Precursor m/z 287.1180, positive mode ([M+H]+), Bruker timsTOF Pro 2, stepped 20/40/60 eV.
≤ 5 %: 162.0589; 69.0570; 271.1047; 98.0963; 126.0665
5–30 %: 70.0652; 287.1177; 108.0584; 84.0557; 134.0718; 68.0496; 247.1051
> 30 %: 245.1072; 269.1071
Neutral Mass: 286.1100
Formula: C11H18N4O3S
Neutral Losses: H2O (water) to 269.1071; C2H2O (ketene) to 245.1072
Diagnostic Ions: 70.0652 = pyrrolinium (proline/pyrrolidine immonium)
Rdbe: 5
Groups: amide, sulfonamide, pyrrolidine, pyrazole
Smiles: CCS(=O)(=O)N1CCC(n2ccc(NC(C)=O)n2)C1
